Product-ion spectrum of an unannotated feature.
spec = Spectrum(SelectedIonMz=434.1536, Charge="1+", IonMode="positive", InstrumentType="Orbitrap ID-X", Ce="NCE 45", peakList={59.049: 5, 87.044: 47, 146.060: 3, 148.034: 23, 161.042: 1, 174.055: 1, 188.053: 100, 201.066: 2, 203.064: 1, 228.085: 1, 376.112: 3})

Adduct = [M+H]+
Neutral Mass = 433.1460
Precursor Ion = C24H24N3O3S+
Fragments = 188.053 C11H10NS+; 87.044 C4H7O2+; 59.049 C3H7O+
Formula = C24H23N3O3S
Rdbe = 15
Groups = benzene ring, thiazole
Name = PHT-7.3
Smiles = C1CCOC(Cc2nn(Cc3nc(-c4ccc(C)cc4)cs3)c(=O)c3ccccc23)O1
